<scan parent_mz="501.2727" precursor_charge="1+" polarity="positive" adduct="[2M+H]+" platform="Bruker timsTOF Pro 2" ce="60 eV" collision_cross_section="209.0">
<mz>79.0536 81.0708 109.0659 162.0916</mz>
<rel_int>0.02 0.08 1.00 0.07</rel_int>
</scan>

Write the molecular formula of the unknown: C13H18N2O3. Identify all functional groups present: amide; imide. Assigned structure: CCN(C(=O)C1=C(C)CCC1)C1CC(=O)NC1=O.
